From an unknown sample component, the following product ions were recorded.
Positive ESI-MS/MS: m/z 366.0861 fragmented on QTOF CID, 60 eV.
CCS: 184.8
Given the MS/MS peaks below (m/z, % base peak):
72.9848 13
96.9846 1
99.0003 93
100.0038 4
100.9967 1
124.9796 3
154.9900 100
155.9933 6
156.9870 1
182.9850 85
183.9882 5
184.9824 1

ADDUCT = [M+H]+
NEUTRAL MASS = 365.0778
PRECURSOR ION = C16H17ClN3O5+
FORMULA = C16H16ClN3O5
GROUPS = amide; methoxy; benzene ring; pyrrolidine; aryl chloride
SMILES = COC1CC(c2nnc(C)o2)N(C(=O)c2cc(Cl)c3c(c2)OCO3)C1
